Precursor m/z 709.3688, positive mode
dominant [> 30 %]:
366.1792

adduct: [2M+Na]+
neutral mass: 343.1896
formula: C19H25N3O3
precursor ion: C38H50N6NaO6+
fragments: 366.1792 C19H25N3NaO3+
instrument: Bruker timsTOF Pro 2
collision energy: 60 eV
ccs: 257.4
